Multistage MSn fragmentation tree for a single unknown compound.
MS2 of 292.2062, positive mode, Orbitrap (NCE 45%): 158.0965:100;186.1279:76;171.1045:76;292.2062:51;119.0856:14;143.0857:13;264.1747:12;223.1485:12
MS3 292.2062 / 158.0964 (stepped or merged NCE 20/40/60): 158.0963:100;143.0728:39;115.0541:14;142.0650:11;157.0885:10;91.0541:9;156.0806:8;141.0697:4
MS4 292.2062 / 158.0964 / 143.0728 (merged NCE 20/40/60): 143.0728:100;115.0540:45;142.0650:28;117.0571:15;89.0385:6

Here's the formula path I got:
C21H26N+, minus C10H14 gives C11H12N+, minus CH3 gives C10H9N+
What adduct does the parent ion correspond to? [M+H-H2O]+. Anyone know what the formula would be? C21H27NO. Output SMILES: Cc1cc(C)cc(C(O)(c2cc(C)cc(C)c2)C2CCCN2)c1.
